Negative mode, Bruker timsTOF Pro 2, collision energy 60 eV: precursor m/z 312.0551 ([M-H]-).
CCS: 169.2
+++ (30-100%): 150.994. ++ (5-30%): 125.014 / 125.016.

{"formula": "C16H12ClN3O2", "groups": "amide, benzene ring, aryl chloride", "smiles": "c1cccc(-c2nonc2NC(=O)Cc2ccc(Cl)cc2)c1"}
